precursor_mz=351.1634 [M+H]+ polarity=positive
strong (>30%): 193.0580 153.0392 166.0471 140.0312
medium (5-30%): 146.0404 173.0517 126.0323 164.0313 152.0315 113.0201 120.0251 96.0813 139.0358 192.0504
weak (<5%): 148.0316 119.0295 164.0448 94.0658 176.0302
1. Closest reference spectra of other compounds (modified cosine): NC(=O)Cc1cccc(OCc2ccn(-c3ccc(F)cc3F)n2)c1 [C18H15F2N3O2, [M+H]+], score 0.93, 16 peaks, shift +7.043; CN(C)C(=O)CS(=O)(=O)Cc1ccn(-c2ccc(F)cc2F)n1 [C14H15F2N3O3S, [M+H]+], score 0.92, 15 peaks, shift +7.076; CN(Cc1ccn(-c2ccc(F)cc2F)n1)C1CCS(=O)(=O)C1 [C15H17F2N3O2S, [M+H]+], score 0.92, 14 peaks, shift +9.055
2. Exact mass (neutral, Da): 350.1554
3. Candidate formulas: C12H23F5N4S (-0.7 ppm), C21H28Cl2 (-1.9 ppm), C17H20F2N4O2 (+2.0 ppm), C12H21ClF2N8 (+4.4 ppm), C10H25F2N4O5P (+8.7 ppm); 60 CHNOPSFCl formulas within 10 ppm
4. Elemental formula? C17H20F2N4O2
5. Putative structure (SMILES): NC(=O)CC1(O)CCCN(Cc2ccn(-c3ccc(F)cc3F)n2)C1
6. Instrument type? Bruker timsTOF Pro 2
7. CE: 60 eV
8. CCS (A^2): 180.1
